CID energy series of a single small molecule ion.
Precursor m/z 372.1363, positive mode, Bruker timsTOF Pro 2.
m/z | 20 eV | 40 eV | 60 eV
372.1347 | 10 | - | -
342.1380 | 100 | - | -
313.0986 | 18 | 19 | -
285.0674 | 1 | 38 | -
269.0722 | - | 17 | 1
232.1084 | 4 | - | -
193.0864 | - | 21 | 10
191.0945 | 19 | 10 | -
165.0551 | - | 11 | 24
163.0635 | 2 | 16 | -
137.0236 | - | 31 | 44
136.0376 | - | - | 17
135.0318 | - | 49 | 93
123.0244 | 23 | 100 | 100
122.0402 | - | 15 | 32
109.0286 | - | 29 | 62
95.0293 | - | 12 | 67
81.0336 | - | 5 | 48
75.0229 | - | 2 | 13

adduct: [M+H]+
fragments: 123.0244 C7H4FO+, 122.0402 C7H5FN+, 95.0293 C6H4F+, 75.0229 C6H3+
formula: C19H18FN3O4
smiles: CCOc1ccc(-c2nonc2NC(=O)c2ccccc2F)cc1OCC
